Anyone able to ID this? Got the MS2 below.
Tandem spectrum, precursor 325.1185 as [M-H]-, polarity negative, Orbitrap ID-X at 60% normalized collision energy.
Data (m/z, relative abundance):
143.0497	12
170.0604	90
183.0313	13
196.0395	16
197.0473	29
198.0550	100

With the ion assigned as [M-H]-, the free molecule has mass 325.1185 + 1.0073 = 326.1258.
How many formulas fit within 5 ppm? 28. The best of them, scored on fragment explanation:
C12H19N6O3P +0.5 ppm, 94%
C11H15FN8O3 +2.0 ppm, 100%
C18H18N2O4 -2.7 ppm, 100%
C16H17F3N2O2 +4.8 ppm, 94%
Result: C18H18N2O4 (-2.7 ppm, RDBE 11). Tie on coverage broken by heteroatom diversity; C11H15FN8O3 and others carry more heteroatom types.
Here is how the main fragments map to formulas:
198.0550 C12H8NO2-, loss of C6H9NO2
197.0473 C12H7NO2-, loss of C6H10NO2
196.0395 C12H6NO2-, loss of C6H11NO2
183.0313 C11H5NO2-, loss of C7H12NO2
170.0604 C11H8NO-, loss of C7H9NO3
Candidate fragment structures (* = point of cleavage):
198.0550 *c1cc2c(=O)oc3ccccc3c2n1C
197.0473 *c1cc2c(=O)oc3ccccc3c2n1C
196.0395 *c1cc2c(=O)oc3ccccc3c2n1C
183.0313 *c1cc2c(=O)oc3ccccc3c2n1*
Thus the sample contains 1-METHYL-4-OXO-N-[(OXOLAN-2-YL)METHYL]-1H,4H-CHROMENO[4,3-B]PYRROLE-2-CARBOXAMIDE (C18H18N2O4), drawn as Cn1c(C(=O)NCC2CCCO2)cc2c(=O)oc3ccccc3c21.
